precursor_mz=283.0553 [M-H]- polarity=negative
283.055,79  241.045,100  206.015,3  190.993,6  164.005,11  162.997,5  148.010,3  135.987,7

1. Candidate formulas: C15H12N2O2S (+2.2 ppm), C12H10F6O (-3.5 ppm), C7H16N4O4S2 (+4.5 ppm), C9H14F2N2O4S (-5.8 ppm), C12H10F2N2O4 (+6.0 ppm); 46 CHNOPSFCl formulas within 10 ppm
2. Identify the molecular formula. C15H12N2O2S
3. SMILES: CC(=O)Nc1nc2ccc(Oc3ccccc3)cc2s1
4. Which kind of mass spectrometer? Bruker timsTOF Pro 2
5. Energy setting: stepped 20/40/60 eV
6. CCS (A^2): 168.7
